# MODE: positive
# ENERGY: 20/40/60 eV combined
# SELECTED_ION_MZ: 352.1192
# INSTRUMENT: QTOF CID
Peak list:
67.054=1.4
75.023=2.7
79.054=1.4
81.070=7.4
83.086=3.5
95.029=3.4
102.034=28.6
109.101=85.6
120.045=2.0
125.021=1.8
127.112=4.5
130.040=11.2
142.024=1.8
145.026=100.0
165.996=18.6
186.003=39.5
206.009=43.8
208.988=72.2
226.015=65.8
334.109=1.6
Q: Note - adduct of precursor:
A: [M+H]+
Q: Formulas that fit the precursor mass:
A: C15H20F3NO3S (+0.9 ppm), C8H24Cl2N7O2P (+3.7 ppm), C8H17F4N7O2S (+5.3 ppm); 83 CHNOPSFCl formulas within 10 ppm
Q: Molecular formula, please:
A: C15H20F3NO3S
Q: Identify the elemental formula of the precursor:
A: C15H21F3NO3S+
Q: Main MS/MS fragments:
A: 208.988 C7H4F3O2S+; 145.026 C7H4F3+; 109.101 C8H13+
Q: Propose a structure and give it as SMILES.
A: O=S(=O)(NC1CCCCCC1CO)c1ccccc1C(F)(F)F
Q: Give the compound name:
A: N-[2-(hydroxymethyl)cycloheptyl]-2-(trifluoromethyl)benzene-1-sulfonamide
